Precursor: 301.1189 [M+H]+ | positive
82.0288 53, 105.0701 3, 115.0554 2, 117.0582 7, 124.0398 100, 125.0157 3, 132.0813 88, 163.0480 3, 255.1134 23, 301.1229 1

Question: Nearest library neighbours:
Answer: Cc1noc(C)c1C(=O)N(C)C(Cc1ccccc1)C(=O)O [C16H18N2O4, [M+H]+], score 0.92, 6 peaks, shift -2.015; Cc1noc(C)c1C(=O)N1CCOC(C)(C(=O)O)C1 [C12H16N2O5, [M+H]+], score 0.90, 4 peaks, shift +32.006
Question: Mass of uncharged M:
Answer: 300.1110
Question: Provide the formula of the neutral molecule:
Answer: C16H16N2O4
Question: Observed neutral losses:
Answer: CH2O2 (formic acid (or H2O + CO)) to 255.1134
Question: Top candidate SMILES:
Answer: Cc1noc(C)c1C(=O)N1CCc2ccccc2C1C(=O)O
Question: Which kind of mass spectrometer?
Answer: Bruker timsTOF Pro 2
Question: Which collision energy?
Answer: 20/40/60 eV combined
Question: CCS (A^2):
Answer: 165.9
